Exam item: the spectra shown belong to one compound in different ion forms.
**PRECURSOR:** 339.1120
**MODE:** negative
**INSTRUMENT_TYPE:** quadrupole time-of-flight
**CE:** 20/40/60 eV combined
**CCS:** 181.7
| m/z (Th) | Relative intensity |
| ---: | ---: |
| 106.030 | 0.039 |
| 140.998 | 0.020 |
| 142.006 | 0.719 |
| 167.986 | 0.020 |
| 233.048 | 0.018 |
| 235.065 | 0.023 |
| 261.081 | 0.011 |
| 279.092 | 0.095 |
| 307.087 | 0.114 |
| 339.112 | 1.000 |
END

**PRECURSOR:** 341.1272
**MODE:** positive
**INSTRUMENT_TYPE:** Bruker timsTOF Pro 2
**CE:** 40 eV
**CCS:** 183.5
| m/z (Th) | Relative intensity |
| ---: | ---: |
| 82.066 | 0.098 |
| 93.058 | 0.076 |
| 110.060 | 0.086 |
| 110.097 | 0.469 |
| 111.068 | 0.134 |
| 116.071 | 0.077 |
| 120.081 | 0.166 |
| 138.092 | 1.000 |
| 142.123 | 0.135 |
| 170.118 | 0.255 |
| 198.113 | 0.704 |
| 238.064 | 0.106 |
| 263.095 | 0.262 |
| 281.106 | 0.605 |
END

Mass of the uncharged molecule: 340.1193 from 339.1120 as [M-H]-; 340.1199 from 341.1272 as [M+H]+.
Formula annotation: C16H21ClN2O4
Major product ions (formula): from the [M+H]+ precursor, 281.106 C14H18ClN2O2+, 263.095 C14H16ClN2O+, 198.113 C10H16NO3+, 138.092 C8H12NO+, 110.097 C7H12N+
Title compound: methyl 2-{4-[(5-chloro-2-hydroxyphenyl)carbamoyl]piperidin-1-yl}propanoate
Molecular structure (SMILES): c1cc(O)c(NC(=O)C2CCN(C(C)C(=O)OC)CC2)cc1Cl
